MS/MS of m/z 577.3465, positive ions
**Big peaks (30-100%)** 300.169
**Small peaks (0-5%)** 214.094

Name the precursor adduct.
[2M+Na]+
Top-ranked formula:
C15H23N3O2
MS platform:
Bruker timsTOF Pro 2
CE:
20/40/60 eV combined
CCS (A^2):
238.2
